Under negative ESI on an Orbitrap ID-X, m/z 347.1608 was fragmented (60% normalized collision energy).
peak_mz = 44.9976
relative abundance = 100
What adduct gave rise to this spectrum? [M+HCOO]-. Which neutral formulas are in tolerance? C13H26F3O2P (+1.1 ppm), C17H22N2O3 (-1.5 ppm), C8H24FN6O3P (-1.8 ppm), C11H23N6O2P (+1.9 ppm); 13 CHNOPSFCl formulas within 5 ppm. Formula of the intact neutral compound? C17H22N2O3. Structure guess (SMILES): c1ccccc1CCCNC(=O)NCCC(O)c1ccoc1.
